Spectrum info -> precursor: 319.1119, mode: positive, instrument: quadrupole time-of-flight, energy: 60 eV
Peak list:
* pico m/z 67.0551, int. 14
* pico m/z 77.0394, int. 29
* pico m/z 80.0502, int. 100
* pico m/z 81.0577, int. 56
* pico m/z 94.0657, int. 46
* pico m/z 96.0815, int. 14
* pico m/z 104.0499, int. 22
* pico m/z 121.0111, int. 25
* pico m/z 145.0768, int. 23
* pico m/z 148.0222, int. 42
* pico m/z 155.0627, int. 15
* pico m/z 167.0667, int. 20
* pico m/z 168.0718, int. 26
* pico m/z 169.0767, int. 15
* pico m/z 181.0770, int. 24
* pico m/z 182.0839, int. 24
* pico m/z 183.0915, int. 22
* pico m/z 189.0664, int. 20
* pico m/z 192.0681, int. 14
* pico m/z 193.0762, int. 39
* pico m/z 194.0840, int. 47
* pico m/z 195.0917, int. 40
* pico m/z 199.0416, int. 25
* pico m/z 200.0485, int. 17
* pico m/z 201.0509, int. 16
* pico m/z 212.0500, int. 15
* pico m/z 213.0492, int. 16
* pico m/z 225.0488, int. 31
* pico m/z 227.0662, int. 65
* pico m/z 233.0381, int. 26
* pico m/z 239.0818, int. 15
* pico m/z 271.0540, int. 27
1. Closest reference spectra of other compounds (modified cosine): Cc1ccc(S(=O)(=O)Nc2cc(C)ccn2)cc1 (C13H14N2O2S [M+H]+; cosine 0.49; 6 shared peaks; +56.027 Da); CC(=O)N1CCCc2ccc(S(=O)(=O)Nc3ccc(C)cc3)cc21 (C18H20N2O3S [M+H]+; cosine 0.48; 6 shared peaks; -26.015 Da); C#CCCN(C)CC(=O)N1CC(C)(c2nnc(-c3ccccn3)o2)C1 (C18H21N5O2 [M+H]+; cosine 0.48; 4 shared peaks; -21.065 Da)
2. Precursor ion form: [M+H]+
3. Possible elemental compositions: C11H21F3N2OS2 (-0.4 ppm), C16H18N2O3S (+2.5 ppm), C14H15FN6S (-5.3 ppm); 65 CHNOPSFCl formulas within 10 ppm
4. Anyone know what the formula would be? C16H18N2O3S
5. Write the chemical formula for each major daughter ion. 271.0540 C14H11N2O2S+, 233.0381 C11H9N2O2S+, 227.0662 C13H11N2S+, 225.0488 C13H9N2S+, 121.0111 C7H5S+
6. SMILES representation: COCc1csc(C=Cc2ncc(C(=O)O)c(C(C)C)n2)c1
7. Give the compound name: 2-{2-[4-(methoxymethyl)thiophen-2-yl]ethenyl}-4-(propan-2-yl)pyrimidine-5-carboxylic acid
